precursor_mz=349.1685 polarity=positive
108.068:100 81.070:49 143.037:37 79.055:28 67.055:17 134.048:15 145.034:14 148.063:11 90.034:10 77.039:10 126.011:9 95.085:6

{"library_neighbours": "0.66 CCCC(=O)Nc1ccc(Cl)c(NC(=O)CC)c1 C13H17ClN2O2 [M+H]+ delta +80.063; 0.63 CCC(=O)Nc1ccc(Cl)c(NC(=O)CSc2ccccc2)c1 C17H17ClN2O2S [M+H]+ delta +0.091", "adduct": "[M+H]+", "formula": "C19H25ClN2O2", "fragments": "148.063 C8H8N2O+; 143.037 C6H8ClN2+; 134.048 C7H6N2O+; 90.034 C6H4N+; 81.070 C6H9+; 79.055 C6H7+; 77.039 C6H5+; 67.055 C5H7+", "rdbe": "8", "smiles": "C1CCC1C(CC(=O)Nc1ccc(Cl)c(NC(C)=O)c1)C1CCC1", "name": "N-(4-chloro-3-acetamidophenyl)-3,3-dicyclobutylpropanamide", "instrument": "Bruker timsTOF Pro 2", "collision_energy": "60 eV", "ccs": "187.9"}
